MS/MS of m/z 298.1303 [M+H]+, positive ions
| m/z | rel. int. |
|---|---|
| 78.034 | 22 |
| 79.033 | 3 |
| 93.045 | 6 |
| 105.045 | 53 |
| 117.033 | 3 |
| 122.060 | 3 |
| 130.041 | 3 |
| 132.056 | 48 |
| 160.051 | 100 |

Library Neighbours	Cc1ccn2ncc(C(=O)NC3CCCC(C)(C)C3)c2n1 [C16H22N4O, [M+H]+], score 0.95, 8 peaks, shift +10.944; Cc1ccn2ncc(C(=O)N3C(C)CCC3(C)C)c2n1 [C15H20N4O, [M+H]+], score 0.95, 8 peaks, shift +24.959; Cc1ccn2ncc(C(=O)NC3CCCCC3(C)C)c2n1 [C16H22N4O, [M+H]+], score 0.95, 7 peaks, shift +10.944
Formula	C15H15N5O2
Smiles	COc1ccnc(CNC(=O)c2cnn3ccc(C)nc23)c1
Instrument	Bruker timsTOF Pro 2
Collision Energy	60 eV
Ccs	170.5
